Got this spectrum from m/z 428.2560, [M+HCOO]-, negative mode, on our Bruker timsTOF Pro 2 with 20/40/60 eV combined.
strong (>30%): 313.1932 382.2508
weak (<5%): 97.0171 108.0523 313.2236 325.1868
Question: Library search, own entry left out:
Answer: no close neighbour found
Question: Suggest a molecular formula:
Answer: C23H33N3O2
Question: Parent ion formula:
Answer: C24H34N3O4-
Question: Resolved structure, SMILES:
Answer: c1cc(CNC(=O)C2CC(=O)N(C3CC3)C2)ccc1CN1CC(C)CC(C)C1
